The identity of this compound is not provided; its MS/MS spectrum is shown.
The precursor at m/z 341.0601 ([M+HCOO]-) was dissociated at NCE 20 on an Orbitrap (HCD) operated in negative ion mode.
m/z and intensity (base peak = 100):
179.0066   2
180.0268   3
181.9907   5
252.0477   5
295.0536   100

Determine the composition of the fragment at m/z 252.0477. C9H9F3NO4-. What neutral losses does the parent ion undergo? CH2O2 (formic acid from the adduct) to 295.0536. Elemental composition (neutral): C10H11F3N2O5. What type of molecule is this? Pyrimidine nucleosides / Pyrimidine 2-deoxyribonucleosides. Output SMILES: O=c1[nH]c(=O)n(C2CC(O)C(CO)O2)cc1C(F)(F)F. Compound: Trifluridine.
